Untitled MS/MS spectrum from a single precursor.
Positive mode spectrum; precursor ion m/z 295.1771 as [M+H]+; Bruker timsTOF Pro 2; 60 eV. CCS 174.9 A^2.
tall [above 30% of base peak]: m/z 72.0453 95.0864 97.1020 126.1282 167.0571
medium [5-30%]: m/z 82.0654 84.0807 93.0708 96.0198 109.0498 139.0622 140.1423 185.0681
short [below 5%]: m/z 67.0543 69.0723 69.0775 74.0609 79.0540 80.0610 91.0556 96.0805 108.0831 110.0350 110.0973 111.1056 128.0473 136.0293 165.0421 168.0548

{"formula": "C14H22N4O3", "name": "methyl 1-{[methyl(2-methylcyclohexyl)carbamoyl]methyl}-1H-1,2,4-triazole-3-carboxylate", "smiles": "COC(=O)c1ncn(CC(=O)N(C)C2CCCCC2C)n1"}
